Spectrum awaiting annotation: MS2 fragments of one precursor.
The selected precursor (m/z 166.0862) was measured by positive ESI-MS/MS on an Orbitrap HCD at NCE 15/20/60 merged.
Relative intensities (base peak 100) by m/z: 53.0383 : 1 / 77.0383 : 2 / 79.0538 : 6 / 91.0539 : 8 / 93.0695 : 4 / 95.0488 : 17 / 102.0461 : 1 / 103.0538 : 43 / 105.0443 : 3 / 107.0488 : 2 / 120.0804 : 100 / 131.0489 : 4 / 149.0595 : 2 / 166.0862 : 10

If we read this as [M+H]+, the neutral should be 166.0862 - 1.0073 = 165.0789 Da.
Formula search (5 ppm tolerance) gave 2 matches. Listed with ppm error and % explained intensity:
C9H11NO2 -0.3 ppm, 96%
C4H12ClN5 +4.8 ppm, 0%
The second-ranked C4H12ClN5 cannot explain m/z 120.0804, whereas C9H11NO2 assigns it as C8H10N+.
Since C9H11NO2 explains more fragment intensity than any rival, it was chosen (-0.3 ppm, RDBE 5).
Major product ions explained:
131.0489 C9H7O+, loss of H5NO
120.0804 C8H10N+, loss of formic acid (or H2O + CO) (CH2O2); phenylalanine immonium
103.0538 C8H7+, loss of CH5NO2
93.0695 C7H9+, loss of C2H3NO2
91.0539 C7H7+, loss of glycine (C2H5NO2); benzyl/tropylium
79.0538 C6H7+, loss of C3H5NO2
Bond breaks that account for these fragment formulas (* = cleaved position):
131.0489 *C(=O)C(*)Cc1ccccc1
120.0804 *C(N)Cc1ccccc1
103.0538 *C(*)Cc1ccccc1
93.0695 *Cc1ccccc1
What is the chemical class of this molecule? Amino acids, peptides, and analogues
Organisms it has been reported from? Caenorhabditis elegans, Escherichia coli, among others
The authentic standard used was L-phenylalanine, C9H11NO2, SMILES c1ccccc1CC(N)C(=O)O.
